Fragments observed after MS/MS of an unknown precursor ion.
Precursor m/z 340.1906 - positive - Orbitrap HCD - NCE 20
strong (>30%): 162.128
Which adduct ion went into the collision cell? [M+H]+
State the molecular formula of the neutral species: C21H25NO3
Compound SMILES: COC(=O)c1ccc(C(=O)CC(Nc2ccc(C)cc2)C(C)C)cc1
